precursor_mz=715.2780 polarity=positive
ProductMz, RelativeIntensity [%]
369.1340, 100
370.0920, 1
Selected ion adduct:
[2M+Na]+
Uncharged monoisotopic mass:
346.1441
What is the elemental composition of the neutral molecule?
C17H19FN4O3
Total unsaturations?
10
Which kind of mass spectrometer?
Bruker timsTOF Pro 2
Which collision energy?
20/40/60 eV combined
Collision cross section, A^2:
267.6
